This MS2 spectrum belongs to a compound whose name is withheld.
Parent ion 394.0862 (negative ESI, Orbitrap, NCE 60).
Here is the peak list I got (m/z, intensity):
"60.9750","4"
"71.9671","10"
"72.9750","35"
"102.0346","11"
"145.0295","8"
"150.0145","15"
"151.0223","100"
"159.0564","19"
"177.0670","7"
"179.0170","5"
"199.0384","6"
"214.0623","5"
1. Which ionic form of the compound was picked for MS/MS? [M-H]-
2. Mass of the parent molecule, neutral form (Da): 395.0940
3. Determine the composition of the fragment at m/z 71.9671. C2OS-
4. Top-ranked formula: C20H17N3O4S
5. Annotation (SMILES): Cn1c(COc2ccc(CC3SC(=O)NC3=O)cc2)nc2ccccc2c1=O
6. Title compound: Balaglitazone
